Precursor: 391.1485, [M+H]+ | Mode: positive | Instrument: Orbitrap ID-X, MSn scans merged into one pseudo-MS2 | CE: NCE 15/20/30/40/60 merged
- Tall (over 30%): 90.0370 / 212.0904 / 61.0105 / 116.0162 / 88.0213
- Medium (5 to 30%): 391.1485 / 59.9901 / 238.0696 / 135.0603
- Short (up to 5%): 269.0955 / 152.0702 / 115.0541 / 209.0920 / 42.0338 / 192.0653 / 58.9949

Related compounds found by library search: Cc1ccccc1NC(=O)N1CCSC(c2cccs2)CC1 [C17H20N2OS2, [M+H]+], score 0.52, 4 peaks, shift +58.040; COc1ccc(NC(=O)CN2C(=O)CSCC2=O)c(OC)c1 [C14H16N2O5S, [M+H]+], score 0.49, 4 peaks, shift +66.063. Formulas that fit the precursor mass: C20H23FN2O3S (-0.3 ppm), C11H25F2N6O3PS (-0.6 ppm), C10H21F3N8O3S (+0.7 ppm), C21H16F2N6 (+2.0 ppm), C16H26ClF3O5 (-2.2 ppm); 68 CHNOPSFCl formulas within 5 ppm. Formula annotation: C20H23FN2O3S. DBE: 10. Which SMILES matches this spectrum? COc1ccc(NC(=O)N2CCSC(c3ccccc3F)CC2)cc1OC.
